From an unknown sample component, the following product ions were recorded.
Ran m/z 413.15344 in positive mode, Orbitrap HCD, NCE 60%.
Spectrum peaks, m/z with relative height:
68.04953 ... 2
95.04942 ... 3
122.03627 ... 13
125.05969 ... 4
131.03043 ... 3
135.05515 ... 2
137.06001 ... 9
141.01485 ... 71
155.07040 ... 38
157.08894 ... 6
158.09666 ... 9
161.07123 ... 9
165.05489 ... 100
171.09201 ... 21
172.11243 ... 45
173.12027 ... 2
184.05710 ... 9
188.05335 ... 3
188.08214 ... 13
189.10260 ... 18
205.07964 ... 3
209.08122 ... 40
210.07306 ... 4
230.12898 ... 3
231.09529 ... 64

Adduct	[M+H]+
Neutral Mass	412.1457
Precursor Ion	C22H25N2O4S+
Fragments	231.09529 C13H15N2S+, 209.08122 C11H13O4+, 171.09201 C11H11N2+, 165.05489 C9H9O3+, 155.07040 C8H11O3+, 137.06001 C8H9O2+, 125.05969 C7H9O2+, 122.03627 C7H6O2+
Formula	C22H24N2O4S
Rdbe	12
Groups	ester, methoxy, thioether, benzene ring, pyrimidine
Smiles	COc1cc(OC)cc(C(=O)OCCSc2nc(C)c3cc(C)c(C)cc3n2)c1
